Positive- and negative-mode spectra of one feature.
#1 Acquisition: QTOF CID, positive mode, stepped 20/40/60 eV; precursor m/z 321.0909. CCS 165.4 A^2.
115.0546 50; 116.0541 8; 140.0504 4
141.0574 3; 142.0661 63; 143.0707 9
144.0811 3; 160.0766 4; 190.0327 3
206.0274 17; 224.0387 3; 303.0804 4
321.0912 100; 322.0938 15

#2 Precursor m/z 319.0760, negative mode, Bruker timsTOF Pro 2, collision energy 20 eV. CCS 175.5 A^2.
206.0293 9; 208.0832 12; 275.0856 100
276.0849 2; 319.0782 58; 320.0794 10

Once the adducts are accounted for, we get 320.0836 from 321.0909 as [M+H]+; 320.0833 from 319.0760 as [M-H]-.
FORMULA: C15H16N2O4S
FRAGMENTS: from the [M-H]- precursor, 275.0856 C14H15N2O2S-, 206.0293 C10H8NO2S-
SMILES: Cc1cnc2c(S(=O)(=O)N3CCC(C(=O)O)C3)cccc2c1
